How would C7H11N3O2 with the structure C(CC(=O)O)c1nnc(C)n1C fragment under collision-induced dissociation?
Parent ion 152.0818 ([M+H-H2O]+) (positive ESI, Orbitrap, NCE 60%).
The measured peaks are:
Low abundance (up to 5%):
77.0384, 124.0871
Less abundant (5 to 30%):
42.0337, 57.0446, 68.0492, 69.0445, 93.0570, 95.0489, 98.0710, 110.0712
Abundant (over 30%):
55.0176, 56.0493
